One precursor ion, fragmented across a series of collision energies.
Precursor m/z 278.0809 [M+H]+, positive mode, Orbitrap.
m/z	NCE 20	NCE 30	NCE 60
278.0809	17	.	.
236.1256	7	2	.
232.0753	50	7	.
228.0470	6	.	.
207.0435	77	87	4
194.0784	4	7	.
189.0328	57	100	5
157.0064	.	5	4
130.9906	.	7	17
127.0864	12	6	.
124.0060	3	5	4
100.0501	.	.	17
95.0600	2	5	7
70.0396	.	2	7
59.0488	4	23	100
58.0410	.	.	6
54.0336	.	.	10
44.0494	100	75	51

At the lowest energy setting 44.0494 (C2H6N+) is the base peak; at the highest, 59.0488 (C3H7O+) is.
Q: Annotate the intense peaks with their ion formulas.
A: 232.0753 C8H14N3O3S+, 189.0328 C6H9N2O3S+, 130.9906 C3H3N2O2S+, 127.0864 C6H11N2O+, 59.0488 C3H7O+, 44.0494 C2H6N+
Q: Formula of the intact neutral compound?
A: C9H15N3O5S
Q: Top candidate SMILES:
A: c1(S(=O)(=O)N(C)CC(=O)O)cnn(CCOC)c1
